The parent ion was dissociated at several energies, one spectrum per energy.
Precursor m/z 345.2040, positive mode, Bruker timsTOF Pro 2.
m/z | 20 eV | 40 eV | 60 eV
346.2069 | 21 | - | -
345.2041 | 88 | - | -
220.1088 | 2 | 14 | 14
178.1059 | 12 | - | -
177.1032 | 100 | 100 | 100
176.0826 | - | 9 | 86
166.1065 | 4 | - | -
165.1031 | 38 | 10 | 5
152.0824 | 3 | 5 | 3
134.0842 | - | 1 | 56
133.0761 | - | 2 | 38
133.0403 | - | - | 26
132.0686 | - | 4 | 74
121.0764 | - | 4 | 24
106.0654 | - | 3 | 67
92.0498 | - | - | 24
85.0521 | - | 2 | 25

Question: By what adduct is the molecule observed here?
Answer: [M+H]+
Question: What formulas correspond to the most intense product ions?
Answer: 220.1088 C11H14N3O2+; 177.1032 C10H13N2O+; 176.0826 C9H10N3O+; 165.1031 C9H13N2O+; 134.0842 C8H10N2+; 133.0761 C8H9N2+; 133.0403 C7H5N2O+; 132.0686 C8H8N2+
Question: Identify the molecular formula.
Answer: C17H24N6O2
Question: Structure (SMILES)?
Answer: Cn1cc(CCNC(=O)NCc2ccc(N3CCOCC3)nc2)cn1
